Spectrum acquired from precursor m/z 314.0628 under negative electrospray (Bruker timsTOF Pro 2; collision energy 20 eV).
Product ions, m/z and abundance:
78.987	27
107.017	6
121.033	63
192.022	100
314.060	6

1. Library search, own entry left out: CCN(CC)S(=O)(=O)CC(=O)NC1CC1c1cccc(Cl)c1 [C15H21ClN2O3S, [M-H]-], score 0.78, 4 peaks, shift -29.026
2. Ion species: [M-H]-
3. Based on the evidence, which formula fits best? C14H18ClNO3S
4. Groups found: amide, sulfone, benzene ring, aryl chloride
5. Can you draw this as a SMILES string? CCCS(=O)(=O)CC(=O)NC1CC1c1cccc(Cl)c1
6. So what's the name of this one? N-[2-(3-chlorophenyl)cyclopropyl]-2-(propane-1-sulfonyl)acetamide
